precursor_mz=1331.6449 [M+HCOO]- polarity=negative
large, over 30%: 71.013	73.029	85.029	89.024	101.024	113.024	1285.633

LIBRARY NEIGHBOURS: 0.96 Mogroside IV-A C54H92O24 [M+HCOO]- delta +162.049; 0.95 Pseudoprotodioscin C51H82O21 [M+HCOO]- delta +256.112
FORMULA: C60H102O29
FRAGMENTS: 1285.633 C60H101O29-; 113.024 C5H5O3-; 101.024 C4H5O3-; 89.024 C3H5O3-; 85.029 C4H5O2-; 73.029 C3H5O2-; 71.013 C3H3O2-
NEUTRAL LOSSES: CH2O2 (formic acid from the adduct) to 1285.633
DIAGNOSTIC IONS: 113.024 = hexuronic-acid or hexose ring fragment
CLASS: Steroidal glycosides
NP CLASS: Terpenoids > Triterpenoids
NAME: Mogroside V
SMILES: O1C(CO)C(O)C(O)C(O)C1OCC1OC(OC2CCC3C(=CCC4C3(C)C(O)CC3(C)C(C(C)CCC(OC5OC(COC6OC(CO)C(O)C(O)C6O)C(O)C(O)C5OC5OC(CO)C(O)C(O)C5O)C(C)(C)O)CCC43C)C2(C)C)C(O)C(O)C1O
INSTRUMENT: Orbitrap ID-X
COLLISION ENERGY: stepped or merged NCE 15/20/60
